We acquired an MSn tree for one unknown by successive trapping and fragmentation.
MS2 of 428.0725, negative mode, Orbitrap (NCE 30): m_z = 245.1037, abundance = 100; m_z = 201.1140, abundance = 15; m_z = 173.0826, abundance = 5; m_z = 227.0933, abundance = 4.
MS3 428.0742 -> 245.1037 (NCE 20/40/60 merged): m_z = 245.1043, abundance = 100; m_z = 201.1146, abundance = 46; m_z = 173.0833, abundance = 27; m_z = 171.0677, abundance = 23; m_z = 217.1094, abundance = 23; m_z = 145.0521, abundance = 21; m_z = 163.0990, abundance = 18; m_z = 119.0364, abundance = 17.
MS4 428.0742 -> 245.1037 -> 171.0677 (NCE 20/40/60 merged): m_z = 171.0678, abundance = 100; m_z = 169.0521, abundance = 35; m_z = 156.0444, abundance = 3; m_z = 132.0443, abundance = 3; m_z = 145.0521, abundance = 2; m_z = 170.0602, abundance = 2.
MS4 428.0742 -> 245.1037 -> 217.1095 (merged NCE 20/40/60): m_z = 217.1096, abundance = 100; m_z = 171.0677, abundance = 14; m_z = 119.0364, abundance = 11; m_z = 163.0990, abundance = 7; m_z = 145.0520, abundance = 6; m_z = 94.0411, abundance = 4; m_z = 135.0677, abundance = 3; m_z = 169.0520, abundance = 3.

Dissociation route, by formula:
C19H19BrN5O2- -(C7H6BrN)-> C12H13N4O2- -(C3H6O2)-> C9H7N4-
C19H19BrN5O2- -(C7H6BrN)-> C12H13N4O2- -(CO)-> C11H13N4O-
Question: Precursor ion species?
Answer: [M-H]-
Question: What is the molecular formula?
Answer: C19H20BrN5O2
Question: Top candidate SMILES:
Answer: C1CCN(c2ncncc2NC(=O)C2CC(=O)N(c3cccc(Br)c3)C2)C1
